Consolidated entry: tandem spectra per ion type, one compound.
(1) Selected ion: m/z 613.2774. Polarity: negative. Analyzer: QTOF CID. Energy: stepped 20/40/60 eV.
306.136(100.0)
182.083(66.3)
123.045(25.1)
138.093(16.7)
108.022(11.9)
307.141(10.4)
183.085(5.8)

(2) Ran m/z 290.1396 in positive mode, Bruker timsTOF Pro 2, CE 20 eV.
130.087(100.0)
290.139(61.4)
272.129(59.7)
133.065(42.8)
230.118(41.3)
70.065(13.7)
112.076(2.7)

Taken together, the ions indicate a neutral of 307.1423 from 613.2774 as [2M-H]-; 307.1429 from 290.1396 as [M+H-H2O]+.
formula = C16H21NO5
fragments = from the [2M-H]- precursor, 306.136 C16H20NO5-, 182.083 C9H12NO3-, 138.093 C8H12NO-, 123.045 C7H7O2-, 108.022 C6H4O2-
smiles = COc1ccccc1OCCC(=O)N1CCCC(C(=O)O)C1
